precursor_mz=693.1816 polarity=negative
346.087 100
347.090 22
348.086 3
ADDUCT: [2M-H]-
FORMULA: C16H17N3O4S
PRECURSOR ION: C32H33N6O8S2-
INSTRUMENT: Bruker timsTOF Pro 2
COLLISION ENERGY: 40 eV
CCS: 252.2
